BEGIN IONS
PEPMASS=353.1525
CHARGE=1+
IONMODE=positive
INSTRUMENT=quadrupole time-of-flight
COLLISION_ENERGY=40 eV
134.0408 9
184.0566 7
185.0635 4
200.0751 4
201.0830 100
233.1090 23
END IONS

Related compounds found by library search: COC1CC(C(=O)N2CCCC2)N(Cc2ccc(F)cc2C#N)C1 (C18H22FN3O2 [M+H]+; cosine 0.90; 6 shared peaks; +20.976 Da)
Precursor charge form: [M+H]+
Neutral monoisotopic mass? 352.1448
Neutral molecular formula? C18H17FN6O
Best-matching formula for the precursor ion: C18H18FN6O+
Peak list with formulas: 233.1090 C13H14FN2O+, 201.0830 C12H10FN2+, 200.0751 C12H9FN2+, 184.0566 C12H7FN+, 134.0408 C8H5FN+
Structure, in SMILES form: COC1CC(c2nnc3cnccn23)N(Cc2cc(F)ccc2C#N)C1
